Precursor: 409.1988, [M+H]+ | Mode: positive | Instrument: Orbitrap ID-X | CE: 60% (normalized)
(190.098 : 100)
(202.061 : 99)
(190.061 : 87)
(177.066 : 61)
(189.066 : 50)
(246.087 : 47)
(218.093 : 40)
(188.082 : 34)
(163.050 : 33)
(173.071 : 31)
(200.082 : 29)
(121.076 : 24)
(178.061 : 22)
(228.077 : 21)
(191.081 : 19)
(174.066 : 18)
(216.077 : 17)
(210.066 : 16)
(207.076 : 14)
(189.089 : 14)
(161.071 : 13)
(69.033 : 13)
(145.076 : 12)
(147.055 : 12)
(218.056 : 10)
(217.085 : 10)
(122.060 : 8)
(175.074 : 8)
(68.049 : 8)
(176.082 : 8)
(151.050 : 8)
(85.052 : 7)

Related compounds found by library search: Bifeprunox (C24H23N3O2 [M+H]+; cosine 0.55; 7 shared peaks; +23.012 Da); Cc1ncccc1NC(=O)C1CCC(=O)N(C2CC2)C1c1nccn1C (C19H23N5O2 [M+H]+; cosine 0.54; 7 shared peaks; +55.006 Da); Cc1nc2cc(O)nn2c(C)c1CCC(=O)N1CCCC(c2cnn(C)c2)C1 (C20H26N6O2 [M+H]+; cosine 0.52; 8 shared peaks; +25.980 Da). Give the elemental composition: C21H24N6O3. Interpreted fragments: 202.061 C10H8N3O2+; 190.098 C10H12N3O+; 190.061 C9H8N3O2+. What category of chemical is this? Piperazines. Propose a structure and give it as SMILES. Cc1oc2ncnc(N3CCOCC3)c2c1C(=O)N1CCN(c2ccccn2)CC1. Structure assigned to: 4-{6-METHYL-5-[4-(PYRIDIN-2-YL)PIPERAZINE-1-CARBONYL]FURO[2,3-D]PYRIMIDIN-4-YL}MORPHOLINE.
